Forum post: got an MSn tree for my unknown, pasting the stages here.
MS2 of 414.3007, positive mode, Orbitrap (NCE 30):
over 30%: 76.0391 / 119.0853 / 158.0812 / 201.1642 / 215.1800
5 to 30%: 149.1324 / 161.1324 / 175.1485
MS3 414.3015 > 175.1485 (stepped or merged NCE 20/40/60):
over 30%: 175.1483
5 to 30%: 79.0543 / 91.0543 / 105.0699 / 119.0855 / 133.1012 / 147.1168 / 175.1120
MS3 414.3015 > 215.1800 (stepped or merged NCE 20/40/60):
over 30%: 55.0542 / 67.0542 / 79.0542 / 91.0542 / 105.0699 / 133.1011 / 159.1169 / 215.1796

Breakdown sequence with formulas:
C26H40NO3+ -(C13H21NO3)-> C13H19+
C26H40NO3+ -(C10H17NO3)-> C16H23+
1. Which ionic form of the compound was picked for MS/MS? [M+H-2H2O]+
2. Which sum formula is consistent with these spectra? C26H43NO5
3. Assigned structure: CC(CCC(=O)NCC(=O)O)C1CCC2C3C(O)CC4CC(O)CCC4(C)C3CCC12C
4. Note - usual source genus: Homo
